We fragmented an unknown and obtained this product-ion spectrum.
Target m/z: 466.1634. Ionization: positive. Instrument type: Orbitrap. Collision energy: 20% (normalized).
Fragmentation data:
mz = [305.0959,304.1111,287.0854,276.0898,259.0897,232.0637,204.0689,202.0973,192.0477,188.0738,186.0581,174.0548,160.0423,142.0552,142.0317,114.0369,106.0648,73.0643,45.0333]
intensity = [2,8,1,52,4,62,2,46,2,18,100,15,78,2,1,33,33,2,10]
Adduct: [M+H]+
Formula: C21H27N3O7S
Name: bacampicillin
Smiles: CCOC(=O)OC(C)OC(=O)C1N2C(=O)C(NC(=O)C(N)c3ccccc3)C2SC1(C)C
